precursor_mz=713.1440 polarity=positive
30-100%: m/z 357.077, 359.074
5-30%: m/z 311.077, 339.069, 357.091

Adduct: [2M+H]+
Formula: C16H18Cl2N2O3
Instrument: Bruker timsTOF Pro 2
Collision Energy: 40 eV
Ccs: 264.2
